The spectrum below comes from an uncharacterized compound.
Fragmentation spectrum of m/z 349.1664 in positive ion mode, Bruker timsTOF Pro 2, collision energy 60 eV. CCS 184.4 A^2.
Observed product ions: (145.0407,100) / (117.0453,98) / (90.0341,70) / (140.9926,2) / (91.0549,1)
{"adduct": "[M+H]+", "neutral_mass": "348.1586", "fragments": "145.0407 C8H5N2O+; 117.0453 C7H5N2+; 90.0341 C6H4N+", "formula": "C20H20N4O2", "groups": "amide; lactam; benzene ring; pyrazole", "smiles": "CN(C(=O)c1cccc2cn[nH]c12)C1CCN(Cc2ccccc2)C1=O"}
